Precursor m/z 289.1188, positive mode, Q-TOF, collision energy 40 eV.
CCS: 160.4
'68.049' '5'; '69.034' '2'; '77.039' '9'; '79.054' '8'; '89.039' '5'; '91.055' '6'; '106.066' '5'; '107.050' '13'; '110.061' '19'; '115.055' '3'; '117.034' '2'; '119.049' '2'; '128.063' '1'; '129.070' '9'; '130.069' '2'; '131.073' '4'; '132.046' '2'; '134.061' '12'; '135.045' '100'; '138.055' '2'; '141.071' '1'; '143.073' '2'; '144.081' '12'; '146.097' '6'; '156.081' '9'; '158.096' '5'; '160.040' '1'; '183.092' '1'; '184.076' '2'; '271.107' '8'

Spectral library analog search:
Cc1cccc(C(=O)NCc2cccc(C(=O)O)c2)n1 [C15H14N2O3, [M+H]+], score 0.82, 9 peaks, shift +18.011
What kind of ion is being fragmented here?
[M+H]+
Molecular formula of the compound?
C15H16N2O4
Proposed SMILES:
Cc1noc(C)c1CC(=O)NCc1cccc(C(=O)O)c1
